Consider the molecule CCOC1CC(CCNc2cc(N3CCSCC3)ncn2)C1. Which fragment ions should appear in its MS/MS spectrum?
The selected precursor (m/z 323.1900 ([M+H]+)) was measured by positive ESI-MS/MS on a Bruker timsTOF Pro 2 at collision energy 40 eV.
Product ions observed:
79.0550=3[C6H7+] 81.0705=3[C6H9+] 137.0827=2[C6H9N4+] 163.0986=3[C8H11N4+] 181.0550=8[C7H9N4S+] 197.0860=12[C8H13N4S+] 209.0864=100[C9H13N4S+] 251.1329=9[C12H19N4S+] 277.1489=10[C14H21N4S+] 323.1912=5[C16H27N4OS+]
